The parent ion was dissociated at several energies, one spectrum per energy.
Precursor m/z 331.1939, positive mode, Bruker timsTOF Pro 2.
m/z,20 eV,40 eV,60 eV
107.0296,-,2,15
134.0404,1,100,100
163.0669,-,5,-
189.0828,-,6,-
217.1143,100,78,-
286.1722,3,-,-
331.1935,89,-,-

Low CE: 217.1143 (C13H14FN2+) most intense. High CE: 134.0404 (C8H5FN+) most intense.
adduct: [M+H]+
fragments: 217.1143 C13H14FN2+, 134.0404 C8H5FN+, 107.0296 C7H4F+
formula: C18H23FN4O
smiles: N#Cc1ccc(CN2CCC(N3CCCC3C(N)=O)CC2)c(F)c1
name: 1-{1-[(4-cyano-2-fluorophenyl)methyl]piperidin-4-yl}pyrrolidine-2-carboxamide
